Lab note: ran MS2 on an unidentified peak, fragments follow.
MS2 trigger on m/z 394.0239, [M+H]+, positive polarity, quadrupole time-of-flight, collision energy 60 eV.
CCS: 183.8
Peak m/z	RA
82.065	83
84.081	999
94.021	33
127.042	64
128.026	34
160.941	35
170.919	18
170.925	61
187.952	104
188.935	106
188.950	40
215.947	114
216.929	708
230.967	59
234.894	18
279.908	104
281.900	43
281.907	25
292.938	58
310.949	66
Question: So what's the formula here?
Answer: C13H17BrFN3O3S
Question: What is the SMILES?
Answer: Brc1c(C(=O)N(C)C2CCNCC2)cc(F)cc1S(N)(=O)=O
Question: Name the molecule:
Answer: 2-bromo-5-fluoro-N-methyl-N-(piperidin-4-yl)-3-sulfamoylbenzamide
